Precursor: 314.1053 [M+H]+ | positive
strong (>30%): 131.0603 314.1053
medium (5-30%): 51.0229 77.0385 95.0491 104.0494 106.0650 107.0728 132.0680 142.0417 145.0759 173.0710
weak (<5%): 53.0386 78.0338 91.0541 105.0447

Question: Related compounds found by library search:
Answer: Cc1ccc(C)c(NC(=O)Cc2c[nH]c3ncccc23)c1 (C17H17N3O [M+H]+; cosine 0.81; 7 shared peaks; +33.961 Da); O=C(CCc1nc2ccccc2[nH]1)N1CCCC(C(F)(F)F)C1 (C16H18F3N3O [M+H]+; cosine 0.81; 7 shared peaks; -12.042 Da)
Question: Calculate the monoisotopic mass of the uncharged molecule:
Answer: 313.0982
Question: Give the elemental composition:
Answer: C17H16ClN3O
Question: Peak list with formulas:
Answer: 131.0603 C8H7N2+; 104.0494 C7H6N+; 77.0385 C6H5+
Question: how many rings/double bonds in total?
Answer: 11
Question: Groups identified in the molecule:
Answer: amide, benzene ring, imidazole, aryl chloride
Question: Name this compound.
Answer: 3-(1H-1,3-BENZODIAZOL-5-YL)-N-(3-CHLORO-4-METHYLPHENYL)PROPANAMIDE
Question: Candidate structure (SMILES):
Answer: Cc1ccc(NC(=O)CCc2ccc3nc[nH]c3c2)cc1Cl
Question: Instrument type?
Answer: Orbitrap ID-X, MSn scans merged into one pseudo-MS2
Question: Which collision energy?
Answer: merged NCE 20/40/45/60
